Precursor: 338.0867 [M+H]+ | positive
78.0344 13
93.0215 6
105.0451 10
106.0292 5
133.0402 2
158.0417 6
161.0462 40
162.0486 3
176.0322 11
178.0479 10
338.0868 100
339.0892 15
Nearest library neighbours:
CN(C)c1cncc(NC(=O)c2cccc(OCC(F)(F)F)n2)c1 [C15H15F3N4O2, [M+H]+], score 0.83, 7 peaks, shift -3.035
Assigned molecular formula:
C14H10F3N5O2
Connectivity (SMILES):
O=C(Nc1ccc2[nH]nnc2c1)c1cccc(OCC(F)(F)F)n1
Instrument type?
Bruker timsTOF Pro 2
Energy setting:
20/40/60 eV combined
Collision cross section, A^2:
177.7
